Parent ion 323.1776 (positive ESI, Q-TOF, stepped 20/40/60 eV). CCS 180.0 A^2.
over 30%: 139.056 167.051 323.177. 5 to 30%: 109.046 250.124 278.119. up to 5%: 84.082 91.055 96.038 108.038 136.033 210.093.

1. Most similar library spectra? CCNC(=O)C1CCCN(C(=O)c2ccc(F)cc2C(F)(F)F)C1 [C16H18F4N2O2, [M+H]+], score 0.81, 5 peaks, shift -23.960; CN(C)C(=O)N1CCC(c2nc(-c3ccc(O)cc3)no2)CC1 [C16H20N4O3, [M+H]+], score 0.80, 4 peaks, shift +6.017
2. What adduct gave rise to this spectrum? [M+H]+
3. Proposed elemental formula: C17H23FN2O3
4. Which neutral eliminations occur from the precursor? C2H7N (dimethylamine or ethylamine) to 278.119
5. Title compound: methyl 4-{[3-(ethylcarbamoyl)piperidin-1-yl]methyl}-3-fluorobenzoate
6. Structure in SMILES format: CCNC(=O)C1CCCN(Cc2ccc(C(=O)OC)cc2F)C1
